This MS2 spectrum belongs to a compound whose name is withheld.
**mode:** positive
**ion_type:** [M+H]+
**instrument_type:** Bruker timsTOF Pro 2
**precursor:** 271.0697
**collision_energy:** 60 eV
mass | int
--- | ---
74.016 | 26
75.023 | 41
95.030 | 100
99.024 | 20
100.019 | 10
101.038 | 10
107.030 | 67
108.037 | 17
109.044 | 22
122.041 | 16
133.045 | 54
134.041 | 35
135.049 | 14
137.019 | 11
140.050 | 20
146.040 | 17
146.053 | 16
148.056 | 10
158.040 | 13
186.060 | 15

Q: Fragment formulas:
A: 109.044 C7H6F+, 95.030 C6H4F+, 75.023 C6H3+
Q: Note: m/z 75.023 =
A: C6H3+
Q: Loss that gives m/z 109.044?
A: C5H4F2N2O2
Q: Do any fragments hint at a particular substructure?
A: 109.044 = fluorobenzyl
Q: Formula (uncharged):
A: C12H9F3N2O2
Q: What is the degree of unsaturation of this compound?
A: 8
Q: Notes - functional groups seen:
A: carboxylic acid; benzene ring; pyrazole; aryl fluoride
Q: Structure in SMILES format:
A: c1(C(F)F)c(C(=O)O)c(C)nn1-c1cccc(F)c1
